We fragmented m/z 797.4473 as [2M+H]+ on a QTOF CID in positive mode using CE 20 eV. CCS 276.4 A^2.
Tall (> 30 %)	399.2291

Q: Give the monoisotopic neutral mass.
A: 398.2206
Q: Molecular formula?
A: C23H30N2O4
Q: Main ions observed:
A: 399.2291 C23H31N2O4+
